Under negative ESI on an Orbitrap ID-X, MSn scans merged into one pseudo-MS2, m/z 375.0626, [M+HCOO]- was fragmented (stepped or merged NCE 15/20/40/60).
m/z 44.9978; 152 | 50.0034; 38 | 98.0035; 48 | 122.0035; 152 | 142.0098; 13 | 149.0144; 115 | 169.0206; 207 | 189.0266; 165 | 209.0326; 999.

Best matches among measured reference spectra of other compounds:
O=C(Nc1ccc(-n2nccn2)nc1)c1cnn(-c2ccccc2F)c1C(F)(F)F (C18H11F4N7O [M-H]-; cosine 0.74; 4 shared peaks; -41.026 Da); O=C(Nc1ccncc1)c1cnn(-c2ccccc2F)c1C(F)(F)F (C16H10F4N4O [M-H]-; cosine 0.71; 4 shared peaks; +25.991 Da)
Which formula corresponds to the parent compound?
C14H13F3N2O2S
Which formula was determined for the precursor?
C15H14F3N2O4S-
Structure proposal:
CC(CS(C)(=O)=O)n1ccc2c(C(F)(F)F)c(C#N)ccc21
